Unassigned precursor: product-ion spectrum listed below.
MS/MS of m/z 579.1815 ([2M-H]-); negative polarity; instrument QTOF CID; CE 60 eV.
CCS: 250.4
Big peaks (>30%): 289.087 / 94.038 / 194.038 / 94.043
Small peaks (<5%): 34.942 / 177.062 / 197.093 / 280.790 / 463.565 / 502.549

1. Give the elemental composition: C14H15ClN4O
2. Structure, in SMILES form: c1(C(C)NC(=O)C2CC2c2cccc(Cl)c2)nc[nH]n1
